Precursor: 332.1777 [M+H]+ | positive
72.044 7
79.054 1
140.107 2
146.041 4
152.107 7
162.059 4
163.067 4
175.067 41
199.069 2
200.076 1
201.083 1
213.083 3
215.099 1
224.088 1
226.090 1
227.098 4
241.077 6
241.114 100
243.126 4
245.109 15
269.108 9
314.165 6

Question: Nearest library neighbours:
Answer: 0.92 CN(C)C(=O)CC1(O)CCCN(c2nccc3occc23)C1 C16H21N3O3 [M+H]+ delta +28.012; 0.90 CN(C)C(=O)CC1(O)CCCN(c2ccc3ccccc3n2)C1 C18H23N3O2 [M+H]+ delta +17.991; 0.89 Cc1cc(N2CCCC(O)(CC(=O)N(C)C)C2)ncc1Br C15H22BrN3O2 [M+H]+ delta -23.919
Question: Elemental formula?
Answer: C18H22FN3O2
Question: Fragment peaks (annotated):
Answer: 269.108 C16H14FN2O+, 245.109 C14H14FN2O+, 241.114 C15H14FN2+, 175.067 C10H8FN2+, 152.107 C9H14NO+
Question: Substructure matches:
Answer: amide; alcohol; benzene ring; pyridine; piperidine; aryl fluoride
Question: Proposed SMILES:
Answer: CN(C)C(=O)CC1(O)CCCN(c2nccc3ccc(F)cc23)C1
Question: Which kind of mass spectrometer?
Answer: Bruker timsTOF Pro 2
Question: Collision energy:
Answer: 40 eV
Question: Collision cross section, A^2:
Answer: 175.0
